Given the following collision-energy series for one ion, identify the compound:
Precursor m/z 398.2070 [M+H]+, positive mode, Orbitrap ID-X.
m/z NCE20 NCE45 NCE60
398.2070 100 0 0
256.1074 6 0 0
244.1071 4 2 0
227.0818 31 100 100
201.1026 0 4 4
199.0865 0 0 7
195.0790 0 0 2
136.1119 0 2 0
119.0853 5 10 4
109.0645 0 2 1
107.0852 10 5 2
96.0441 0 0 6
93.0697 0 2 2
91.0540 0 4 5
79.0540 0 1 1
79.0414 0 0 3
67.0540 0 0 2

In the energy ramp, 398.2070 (C22H28N3O4+) starts as the base peak and 227.0818 (C13H11N2O2+) ends as it.
FORMULA	C22H27N3O4
SMILES	c1(Oc2ccncc2)ccc(NC(=O)NCC23CCC(CO)(CC2)OC3)c(C)c1
